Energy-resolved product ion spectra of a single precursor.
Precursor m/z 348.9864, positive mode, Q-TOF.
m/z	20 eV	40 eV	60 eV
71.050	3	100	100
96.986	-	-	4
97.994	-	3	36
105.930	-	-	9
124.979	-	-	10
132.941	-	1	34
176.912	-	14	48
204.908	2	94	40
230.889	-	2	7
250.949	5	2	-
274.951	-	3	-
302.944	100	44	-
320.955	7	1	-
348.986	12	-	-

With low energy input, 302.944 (C9H8BrN2O3S+) is the prominent product ion; with high energy input, 71.050 (C4H7O+) is.
Ionization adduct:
[M+H]+
Identify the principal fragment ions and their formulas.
302.944 C9H8BrN2O3S+, 204.908 C4H2BrN2OS+, 176.912 C3H2BrN2S+, 71.050 C4H7O+
Suggest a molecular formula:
C11H13BrN2O4S
In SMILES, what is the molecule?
CCOC(=O)c1nc(NC(=O)C2CCCO2)sc1Br
Substance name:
ethyl 5-bromo-2-(oxolane-2-amido)-1,3-thiazole-4-carboxylate
